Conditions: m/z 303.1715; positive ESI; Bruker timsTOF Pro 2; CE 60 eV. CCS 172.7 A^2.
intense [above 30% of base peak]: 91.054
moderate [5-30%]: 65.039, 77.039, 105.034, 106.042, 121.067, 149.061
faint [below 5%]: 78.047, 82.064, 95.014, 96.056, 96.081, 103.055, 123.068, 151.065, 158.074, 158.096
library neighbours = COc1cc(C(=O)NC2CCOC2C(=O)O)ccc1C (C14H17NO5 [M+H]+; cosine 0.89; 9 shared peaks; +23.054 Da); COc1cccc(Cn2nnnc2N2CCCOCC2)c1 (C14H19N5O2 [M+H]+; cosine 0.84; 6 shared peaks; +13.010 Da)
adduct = [M+H-H2O]+
formula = C17H24N2O4
fragments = 121.067 C8H9O+; 106.042 C7H6O+; 105.034 C7H5O+; 91.054 C7H7+; 77.039 C6H5+
diagnostic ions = 105.034 = benzoyl, 77.039 = phenyl
groups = amide, alcohol, methoxy, benzene ring, piperidine
smiles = CNC(=O)CC1(O)CCCN(C(=O)c2ccc(C)c(OC)c2)C1
